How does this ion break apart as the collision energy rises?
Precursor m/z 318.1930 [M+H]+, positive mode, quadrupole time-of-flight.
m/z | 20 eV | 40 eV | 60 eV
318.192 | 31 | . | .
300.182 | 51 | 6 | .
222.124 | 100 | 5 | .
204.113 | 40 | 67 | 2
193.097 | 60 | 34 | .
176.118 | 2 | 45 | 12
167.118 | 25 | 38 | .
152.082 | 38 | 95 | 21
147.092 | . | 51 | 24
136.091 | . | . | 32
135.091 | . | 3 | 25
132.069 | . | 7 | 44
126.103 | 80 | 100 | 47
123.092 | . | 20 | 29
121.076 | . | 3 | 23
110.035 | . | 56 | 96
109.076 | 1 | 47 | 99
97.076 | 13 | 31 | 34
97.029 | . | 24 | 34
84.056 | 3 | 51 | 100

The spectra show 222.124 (C11H16N3O2+) as the strongest signal at low energy, with 84.056 (C3H6N3+) taking its place at high energy.
{"fragments": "300.182 C16H22N5O+, 222.124 C11H16N3O2+, 204.113 C11H14N3O+, 193.097 C10H13N2O2+, 176.118 C10H14N3+, 167.118 C9H15N2O+, 152.082 C7H10N3O+, 147.092 C9H11N2+", "formula": "C16H23N5O2", "smiles": "Cc1c(C2OCCC2C(=O)Nc2cc(C(C)C)n[nH]2)cnn1C"}
